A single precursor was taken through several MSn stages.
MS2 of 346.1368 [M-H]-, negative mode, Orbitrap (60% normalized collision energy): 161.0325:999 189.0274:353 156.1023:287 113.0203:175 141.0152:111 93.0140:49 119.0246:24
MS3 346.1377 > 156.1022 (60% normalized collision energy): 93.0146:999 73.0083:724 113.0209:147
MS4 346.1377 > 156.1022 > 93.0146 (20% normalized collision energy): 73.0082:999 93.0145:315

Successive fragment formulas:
C15H19F3N3O3- -(C7H5F3N2O)-> C8H14NO2-
1. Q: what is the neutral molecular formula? C15H20F3N3O3
2. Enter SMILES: Cn1nc(C(F)(F)F)cc1CC(=O)N1CCCC(CCC(=O)O)C1
